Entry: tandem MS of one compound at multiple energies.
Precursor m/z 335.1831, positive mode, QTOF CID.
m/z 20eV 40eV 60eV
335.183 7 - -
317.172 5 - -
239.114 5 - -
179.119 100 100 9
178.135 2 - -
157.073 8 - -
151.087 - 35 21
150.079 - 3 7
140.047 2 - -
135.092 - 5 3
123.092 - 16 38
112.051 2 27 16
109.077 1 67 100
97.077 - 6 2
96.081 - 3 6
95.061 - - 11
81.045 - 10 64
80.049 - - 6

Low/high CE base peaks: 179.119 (C10H15N2O+) / 109.077 (C6H9N2+).
Q: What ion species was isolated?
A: [M+H]+
Q: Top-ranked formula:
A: C15H22N6O3
Q: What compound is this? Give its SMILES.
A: CCn1cc(C2OCCCC2NC(=O)Cn2ncn(C)c2=O)cn1
